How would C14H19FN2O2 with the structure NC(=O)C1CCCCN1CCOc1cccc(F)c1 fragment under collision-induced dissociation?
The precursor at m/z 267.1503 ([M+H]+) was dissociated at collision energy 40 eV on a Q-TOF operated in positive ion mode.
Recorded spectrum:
69.058 0.040, 82.065 0.126, 83.073 0.761, 91.055 0.022, 96.081 0.141, 109.045 0.042, 110.097 0.203, 111.060 0.042, 111.104 0.384, 126.092 0.030, 139.056 0.140, 194.098 0.077, 222.129 1.000
Collision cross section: 162.4
